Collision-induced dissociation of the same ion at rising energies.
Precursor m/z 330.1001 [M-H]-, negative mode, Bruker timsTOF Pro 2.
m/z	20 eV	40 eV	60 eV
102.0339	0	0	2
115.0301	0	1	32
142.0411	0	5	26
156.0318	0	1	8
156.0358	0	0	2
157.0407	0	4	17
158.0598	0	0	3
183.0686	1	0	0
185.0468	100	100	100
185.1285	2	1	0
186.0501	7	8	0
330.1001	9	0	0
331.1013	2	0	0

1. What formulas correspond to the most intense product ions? 185.0468 C9H5N4O-; 157.0407 C9H5N2O-; 142.0411 C8H4N3-
2. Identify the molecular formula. C18H13N5O2
3. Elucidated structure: O=C(Nc1cccc(-c2nnc[nH]2)c1)c1cc(-c2ccccc2)no1
4. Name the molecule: 3-phenyl-N-[3-(4H-1,2,4-triazol-3-yl)phenyl]-1,2-oxazole-5-carboxamide
